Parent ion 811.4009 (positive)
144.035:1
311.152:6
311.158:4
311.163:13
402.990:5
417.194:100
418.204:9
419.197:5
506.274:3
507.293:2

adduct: [2M+Na]+
formula: C19H30N4O3S
rdbe: 7
smiles: CC(C)C1CN(C)CCN1C(=O)C1CCN(S(=O)(=O)c2cccnc2)CC1
instrument: Bruker timsTOF Pro 2
collision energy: 20/40/60 eV combined
